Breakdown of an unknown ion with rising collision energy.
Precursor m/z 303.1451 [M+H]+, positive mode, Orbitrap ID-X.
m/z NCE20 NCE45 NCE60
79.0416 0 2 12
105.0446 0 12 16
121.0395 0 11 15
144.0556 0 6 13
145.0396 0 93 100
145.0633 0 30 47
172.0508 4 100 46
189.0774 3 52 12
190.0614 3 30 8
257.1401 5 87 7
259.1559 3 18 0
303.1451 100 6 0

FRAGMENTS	259.1559 C14H19N4O+; 257.1401 C14H17N4O+; 190.0614 C9H8N3O2+; 189.0774 C9H9N4O+; 172.0508 C9H6N3O+; 145.0633 C8H7N3+; 144.0556 C8H6N3+; 79.0416 C5H5N+
FORMULA	C15H18N4O3
SMILES	CCC(C)C(NC(=O)c1cnn(-c2cccnc2)c1)C(=O)O
